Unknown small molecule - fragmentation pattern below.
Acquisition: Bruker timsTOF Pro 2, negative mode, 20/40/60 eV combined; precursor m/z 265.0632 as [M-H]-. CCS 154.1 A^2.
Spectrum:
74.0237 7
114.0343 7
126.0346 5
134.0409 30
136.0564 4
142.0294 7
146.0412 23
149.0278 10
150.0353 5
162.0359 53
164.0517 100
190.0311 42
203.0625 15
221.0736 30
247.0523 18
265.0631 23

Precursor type [M-H]-; M(neutral) = 265.0632 + 1.0073 = 266.0705 Da.
There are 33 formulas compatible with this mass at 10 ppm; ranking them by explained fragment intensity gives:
C12H11FN2O4 +0.7 ppm, 95%
C7H14N4O5S +7.5 ppm, 82%
C10H8F2N6O -8.6 ppm, 73%
Assigned: C12H11FN2O4; ppm error +0.7; rings + double bonds 8.
Product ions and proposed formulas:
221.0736 C11H10FN2O2-, loss of carbon dioxide (CO2)
190.0311 C10H5FNO2-, loss of glycine (C2H5NO2)
164.0517 C9H7FNO-, loss of C3H3NO3
162.0359 C9H5FNO-, loss of C3H5NO3
134.0409 C8H5FN-, loss of C4H5NO4
Structural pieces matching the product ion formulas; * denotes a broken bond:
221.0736 *CNC(=O)C1CC(=O)Nc2cc(F)ccc21
190.0311 *C(=O)C1CC(=O)Nc2cc(F)ccc21
164.0517 *C1CC(=O)Nc2cc(F)ccc21
162.0359 *C1CC(=O)Nc2cc(F)ccc21
The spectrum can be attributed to 2-[(7-fluoro-2-oxo-1,2,3,4-tetrahydroquinolin-4-yl)formamido]acetic acid, C12H11FN2O4, O=C(O)CNC(=O)C1CC(=O)Nc2cc(F)ccc21.
